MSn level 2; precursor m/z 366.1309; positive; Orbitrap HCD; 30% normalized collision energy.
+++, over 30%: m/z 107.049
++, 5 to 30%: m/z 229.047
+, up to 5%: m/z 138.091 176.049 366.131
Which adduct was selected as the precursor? [M+H]+. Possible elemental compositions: C19H18F3NO3 (-0.7 ppm), C14H24NO8P (-0.9 ppm), C11H22F3N3O5S (+1.1 ppm); 49 CHNOPSFCl formulas within 5 ppm. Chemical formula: C19H18F3NO3. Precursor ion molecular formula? C19H19F3NO3+. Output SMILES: CN(Cc1cccc(O)c1)C(=O)C1CC1c1ccccc1OC(F)(F)F.
